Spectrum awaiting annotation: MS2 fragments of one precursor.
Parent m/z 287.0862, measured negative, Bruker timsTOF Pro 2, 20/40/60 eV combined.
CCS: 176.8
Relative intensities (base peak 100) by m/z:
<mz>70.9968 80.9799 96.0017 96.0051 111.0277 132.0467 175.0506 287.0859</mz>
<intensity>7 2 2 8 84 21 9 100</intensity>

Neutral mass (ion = [M-H]-): 287.0862 + 1.0073 = 288.0935 Da.
Elemental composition C15H16N2O2S (+0.8 ppm, RDBE 9), picked from 44 formulas within 10 ppm.
Working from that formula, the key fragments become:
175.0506 C9H7N2O2-, loss of C6H8S
132.0467 C8H6NO-, loss of C7H9NOS
111.0277 C6H7S-, loss of C9H8N2O2
96.0051 C5H4S-, loss of C10H11N2O2
Assign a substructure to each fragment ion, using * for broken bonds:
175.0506 *C(=O)Nc1ccc(CC(N)=O)cc1
132.0467 *c1ccc(CC(N)=O)cc1
111.0277 *c1cc(C)c(C)s1
Verdict: Cc1cc(C(=O)Nc2ccc(CC(N)=O)cc2)sc1C (formula C15H16N2O2S).
